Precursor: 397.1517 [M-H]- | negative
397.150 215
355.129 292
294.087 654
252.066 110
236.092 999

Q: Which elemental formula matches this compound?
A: C20H22N4O5
Q: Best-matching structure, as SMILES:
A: CN(C)C(=O)COC(=O)Cc1ccc(OC(=O)c2ccc(N=C(N)N)cc2)cc1
Q: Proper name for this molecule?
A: Camostat Mesilate
Q: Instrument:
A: Orbitrap ID-X
Q: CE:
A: NCE 20%
